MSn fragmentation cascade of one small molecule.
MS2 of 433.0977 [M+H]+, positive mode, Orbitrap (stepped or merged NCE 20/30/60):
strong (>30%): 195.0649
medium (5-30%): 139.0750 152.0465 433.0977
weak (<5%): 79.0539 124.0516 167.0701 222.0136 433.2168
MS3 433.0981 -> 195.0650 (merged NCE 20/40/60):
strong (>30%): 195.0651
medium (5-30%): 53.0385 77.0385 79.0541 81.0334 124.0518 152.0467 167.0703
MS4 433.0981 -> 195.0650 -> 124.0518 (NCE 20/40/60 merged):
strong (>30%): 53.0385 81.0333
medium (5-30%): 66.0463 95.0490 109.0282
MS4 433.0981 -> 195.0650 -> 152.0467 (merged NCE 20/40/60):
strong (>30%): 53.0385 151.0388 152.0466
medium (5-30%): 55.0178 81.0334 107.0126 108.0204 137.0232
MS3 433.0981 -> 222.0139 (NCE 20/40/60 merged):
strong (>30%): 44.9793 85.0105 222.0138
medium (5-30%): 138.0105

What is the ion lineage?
C21H22ClN2O4S+ -(C11H11ClN2S)-> C10H11O4+ -(C3H3O2)-> C7H8O2+
C21H22ClN2O4S+ -(C11H11ClN2S)-> C10H11O4+ -(C2H3O)-> C8H8O3+
C21H22ClN2O4S+ -(C10H13NO4)-> C11H9ClNS+
{"formula": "C21H21ClN2O4S", "smiles": "COc1cc(C(=O)NCCc2csc(-c3ccc(Cl)cc3)n2)cc(OC)c1OC"}
